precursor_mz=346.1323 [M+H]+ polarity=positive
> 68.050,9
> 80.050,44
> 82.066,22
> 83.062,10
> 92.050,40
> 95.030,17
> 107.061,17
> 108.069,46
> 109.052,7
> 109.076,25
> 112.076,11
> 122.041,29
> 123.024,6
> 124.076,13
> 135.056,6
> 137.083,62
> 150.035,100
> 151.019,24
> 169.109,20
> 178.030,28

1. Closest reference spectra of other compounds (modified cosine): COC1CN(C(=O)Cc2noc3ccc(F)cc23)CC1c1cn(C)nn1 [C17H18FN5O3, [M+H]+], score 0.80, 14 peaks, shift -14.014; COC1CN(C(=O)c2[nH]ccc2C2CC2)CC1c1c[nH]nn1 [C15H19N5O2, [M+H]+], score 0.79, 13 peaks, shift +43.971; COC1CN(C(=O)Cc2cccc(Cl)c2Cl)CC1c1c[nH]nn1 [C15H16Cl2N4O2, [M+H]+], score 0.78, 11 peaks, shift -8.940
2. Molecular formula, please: C16H16FN5O3
3. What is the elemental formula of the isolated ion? C16H17FN5O3+
4. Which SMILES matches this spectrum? COC1CN(C(=O)Cc2noc3ccc(F)cc23)CC1c1c[nH]nn1
5. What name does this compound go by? 2-(5-fluoro-1,2-benzoxazol-3-yl)-1-[(3S,4S)-3-methoxy-4-(1H-1,2,3-triazol-4-yl)pyrrolidin-1-yl]ethan-1-one
6. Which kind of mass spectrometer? Bruker timsTOF Pro 2
7. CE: 40 eV
